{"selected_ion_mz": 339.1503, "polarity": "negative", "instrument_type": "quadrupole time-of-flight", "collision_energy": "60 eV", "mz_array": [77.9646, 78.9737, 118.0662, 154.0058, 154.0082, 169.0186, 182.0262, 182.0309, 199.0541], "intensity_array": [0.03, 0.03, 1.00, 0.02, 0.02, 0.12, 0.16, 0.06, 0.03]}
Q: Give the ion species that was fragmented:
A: [M-H]-
Q: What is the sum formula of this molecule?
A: C15H24N4O3S
Q: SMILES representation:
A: CN1CCCC(NC(=O)NCCc2ccc(S(N)(=O)=O)cc2)C1
